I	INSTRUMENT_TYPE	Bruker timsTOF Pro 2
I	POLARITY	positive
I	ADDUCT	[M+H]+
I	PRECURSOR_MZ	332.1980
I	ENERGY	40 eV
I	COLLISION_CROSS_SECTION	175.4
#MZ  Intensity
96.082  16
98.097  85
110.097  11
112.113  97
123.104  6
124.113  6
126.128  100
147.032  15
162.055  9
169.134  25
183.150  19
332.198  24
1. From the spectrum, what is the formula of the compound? C18H25N3O3
2. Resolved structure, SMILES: COc1cc(C#N)ccc1OCC(=O)NCCC1CCN(C)CC1
